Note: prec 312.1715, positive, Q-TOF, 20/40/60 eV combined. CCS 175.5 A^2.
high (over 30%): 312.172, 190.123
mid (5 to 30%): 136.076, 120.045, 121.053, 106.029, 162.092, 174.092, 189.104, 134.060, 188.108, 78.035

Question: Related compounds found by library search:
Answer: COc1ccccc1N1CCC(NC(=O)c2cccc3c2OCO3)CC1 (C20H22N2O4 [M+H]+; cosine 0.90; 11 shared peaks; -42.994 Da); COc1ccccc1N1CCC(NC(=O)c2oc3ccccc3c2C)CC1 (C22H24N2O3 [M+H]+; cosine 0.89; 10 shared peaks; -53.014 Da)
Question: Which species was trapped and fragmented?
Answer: [M+H]+
Question: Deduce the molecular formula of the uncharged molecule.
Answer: C18H21N3O2
Question: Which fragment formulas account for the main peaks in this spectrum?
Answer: 190.123 C12H16NO+; 136.076 C8H10NO+; 120.045 C7H6NO+
Question: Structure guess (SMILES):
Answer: COc1ccccc1N1CCC(NC(=O)c2cccnc2)CC1
